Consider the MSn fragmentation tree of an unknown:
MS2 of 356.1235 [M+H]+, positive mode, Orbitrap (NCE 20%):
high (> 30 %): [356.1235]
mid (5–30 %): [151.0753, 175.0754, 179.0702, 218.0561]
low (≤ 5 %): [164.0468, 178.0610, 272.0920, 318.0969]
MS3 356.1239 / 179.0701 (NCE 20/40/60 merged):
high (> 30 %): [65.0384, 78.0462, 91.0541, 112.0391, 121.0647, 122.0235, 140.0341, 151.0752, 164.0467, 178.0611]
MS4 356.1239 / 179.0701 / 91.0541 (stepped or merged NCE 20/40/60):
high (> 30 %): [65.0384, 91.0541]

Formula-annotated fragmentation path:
C18H18N3O5+, minus C8H7N3O2 gives C10H11O3+, minus C3H4O3 gives C7H7+
Formula: C18H17N3O5
Smiles: COc1ccc(OC)c(C(=O)Cn2cccc(-c3nc(C)no3)c2=O)c1
